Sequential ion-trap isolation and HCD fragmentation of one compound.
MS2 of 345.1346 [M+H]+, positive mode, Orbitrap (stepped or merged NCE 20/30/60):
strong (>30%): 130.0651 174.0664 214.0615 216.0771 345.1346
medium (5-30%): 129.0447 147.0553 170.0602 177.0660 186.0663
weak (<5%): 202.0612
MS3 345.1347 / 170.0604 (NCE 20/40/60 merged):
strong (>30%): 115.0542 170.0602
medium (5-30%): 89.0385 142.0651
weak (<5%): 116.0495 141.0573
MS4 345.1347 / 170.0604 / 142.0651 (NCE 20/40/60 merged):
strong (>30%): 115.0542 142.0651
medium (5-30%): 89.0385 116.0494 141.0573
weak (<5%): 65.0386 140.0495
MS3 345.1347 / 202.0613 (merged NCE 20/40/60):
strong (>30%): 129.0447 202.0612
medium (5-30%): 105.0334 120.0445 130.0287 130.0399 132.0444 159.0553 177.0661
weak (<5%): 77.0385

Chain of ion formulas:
C20H17N4O2+, minus C9H9N3O gives C11H8NO+, minus CO gives C10H8N+
C20H17N4O2+, minus C10H9N gives C10H8N3O2+
FORMULA: C20H16N4O2
CLASS: Diazanaphthalenes / Benzodiazines
SMILES: c1ccc2c(=O)n3c(nc2c1)CNC(=O)C3Cc1c[nH]c2ccccc12
NAME: Glyantrypine
MAIN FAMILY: Trichocomaceae
